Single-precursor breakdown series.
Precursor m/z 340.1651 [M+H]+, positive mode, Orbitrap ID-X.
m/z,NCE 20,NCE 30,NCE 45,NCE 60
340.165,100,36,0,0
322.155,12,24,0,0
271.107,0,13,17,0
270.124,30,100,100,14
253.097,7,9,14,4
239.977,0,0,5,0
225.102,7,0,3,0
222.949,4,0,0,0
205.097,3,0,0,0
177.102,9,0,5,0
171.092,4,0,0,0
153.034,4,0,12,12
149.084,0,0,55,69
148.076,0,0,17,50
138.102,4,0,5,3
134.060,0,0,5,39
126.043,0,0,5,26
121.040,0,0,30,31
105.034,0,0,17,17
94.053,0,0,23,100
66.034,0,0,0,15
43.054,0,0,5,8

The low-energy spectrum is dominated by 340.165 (C19H22N3O3+), the high-energy spectrum by 94.053 (C5H6N2+).
1. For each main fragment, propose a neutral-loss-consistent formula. 322.155 C19H20N3O2+, 270.124 C15H16N3O2+, 253.097 C15H13N2O2+, 149.084 C9H11NO+, 148.076 C9H10NO+, 134.060 C8H8NO+, 121.040 C6H5N2O+, 105.034 C7H5O+
2. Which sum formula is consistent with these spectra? C19H21N3O3
3. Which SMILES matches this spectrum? COc1ccc2c(c1)CCN2C(=O)c1ccnc(NC(=O)C(C)C)c1
